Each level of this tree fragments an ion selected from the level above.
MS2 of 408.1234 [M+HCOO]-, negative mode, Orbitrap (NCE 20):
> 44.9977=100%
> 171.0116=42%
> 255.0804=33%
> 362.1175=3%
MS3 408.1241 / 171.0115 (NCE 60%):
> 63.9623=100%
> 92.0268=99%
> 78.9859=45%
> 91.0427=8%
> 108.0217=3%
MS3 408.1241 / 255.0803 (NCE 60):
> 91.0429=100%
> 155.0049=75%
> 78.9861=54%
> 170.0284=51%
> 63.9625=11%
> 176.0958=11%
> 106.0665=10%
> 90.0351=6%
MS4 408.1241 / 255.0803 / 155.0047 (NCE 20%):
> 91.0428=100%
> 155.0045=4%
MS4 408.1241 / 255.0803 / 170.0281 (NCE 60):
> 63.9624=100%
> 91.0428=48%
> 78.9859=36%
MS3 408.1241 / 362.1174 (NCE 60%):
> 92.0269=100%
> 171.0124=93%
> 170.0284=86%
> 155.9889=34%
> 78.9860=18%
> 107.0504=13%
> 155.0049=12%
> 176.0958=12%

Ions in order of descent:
C18H22N3O6S-, minus C11H15N3O3 gives C7H7O3S-
C18H22N3O6S-, minus CH2O2 gives C17H20N3O4S-
Question: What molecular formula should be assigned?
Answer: C17H21N3O4S
Question: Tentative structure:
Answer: CC(N)CC(=O)NCc1cccnc1Oc1cccc(S(C)(=O)=O)c1
